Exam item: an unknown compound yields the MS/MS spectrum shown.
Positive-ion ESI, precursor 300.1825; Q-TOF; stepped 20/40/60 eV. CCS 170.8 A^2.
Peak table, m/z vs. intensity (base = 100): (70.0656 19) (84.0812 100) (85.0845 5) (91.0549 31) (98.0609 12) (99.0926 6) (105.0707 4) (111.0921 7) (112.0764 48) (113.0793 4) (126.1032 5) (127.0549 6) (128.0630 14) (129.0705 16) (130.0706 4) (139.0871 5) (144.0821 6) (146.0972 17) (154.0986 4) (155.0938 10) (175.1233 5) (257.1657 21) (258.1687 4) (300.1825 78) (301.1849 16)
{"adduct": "[M+H]+", "neutral_mass": "299.1746", "precursor_ion": "C16H22N5O+", "fragments": "112.0764 C6H10NO+; 91.0549 C7H7+; 84.0812 C5H10N+", "diagnostic_ions": "91.0549 = benzyl/tropylium, 70.0656 = pyrrolinium (proline/pyrrolidine immonium)", "formula": "C16H21N5O", "rdbe": "9", "groups": "amide; benzene ring; pyrrolidine", "smiles": "C1CCCN1C(=O)Cn1nnnc1CCCc1ccccc1"}
